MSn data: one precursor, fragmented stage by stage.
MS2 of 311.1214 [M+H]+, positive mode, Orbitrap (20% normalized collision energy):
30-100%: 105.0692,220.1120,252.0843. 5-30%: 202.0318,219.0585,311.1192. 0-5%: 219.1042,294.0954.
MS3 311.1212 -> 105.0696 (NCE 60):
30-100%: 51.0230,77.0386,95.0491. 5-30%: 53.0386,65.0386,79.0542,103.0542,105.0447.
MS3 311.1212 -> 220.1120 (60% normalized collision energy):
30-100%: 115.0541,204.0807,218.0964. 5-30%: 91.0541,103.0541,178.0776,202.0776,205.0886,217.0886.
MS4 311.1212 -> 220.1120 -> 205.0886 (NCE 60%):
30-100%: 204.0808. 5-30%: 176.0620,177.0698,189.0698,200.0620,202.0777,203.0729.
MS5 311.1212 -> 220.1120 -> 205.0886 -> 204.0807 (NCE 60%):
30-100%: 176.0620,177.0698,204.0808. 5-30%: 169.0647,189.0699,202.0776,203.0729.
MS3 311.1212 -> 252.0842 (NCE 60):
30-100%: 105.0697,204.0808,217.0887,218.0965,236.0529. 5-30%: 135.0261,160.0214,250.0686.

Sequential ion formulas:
C18H19N2OS+ -(C10H10N2OS)-> C8H9+
C18H19N2OS+ -(C2H5NOS)-> C16H14N+ -(CH3)-> C15H11N+ -(H)-> C15H10N+
C18H19N2OS+ -(C2H5NO)-> C16H14NS+
1. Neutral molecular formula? C18H18N2OS
2. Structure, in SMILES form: Cc1ccccc1Cn1cc(SCC(N)=O)c2ccccc21
